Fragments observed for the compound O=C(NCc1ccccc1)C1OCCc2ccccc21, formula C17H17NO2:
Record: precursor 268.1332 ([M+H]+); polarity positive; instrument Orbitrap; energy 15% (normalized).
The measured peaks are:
91.054:35
133.065:100
176.071:4
223.112:24
268.133:18
